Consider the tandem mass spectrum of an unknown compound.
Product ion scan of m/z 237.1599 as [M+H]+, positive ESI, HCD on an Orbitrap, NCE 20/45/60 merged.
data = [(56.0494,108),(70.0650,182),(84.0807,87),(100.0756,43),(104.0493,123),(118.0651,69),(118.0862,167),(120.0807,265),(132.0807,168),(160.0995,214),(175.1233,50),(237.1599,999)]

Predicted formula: C13H20N2O2. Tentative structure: OCC(O)CN1CCN(c2ccccc2)CC1.
